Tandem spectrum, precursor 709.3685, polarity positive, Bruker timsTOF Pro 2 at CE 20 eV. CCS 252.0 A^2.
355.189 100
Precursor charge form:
[2M+H]+
Neutral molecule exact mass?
354.1804
Which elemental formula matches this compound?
C18H22N6O2
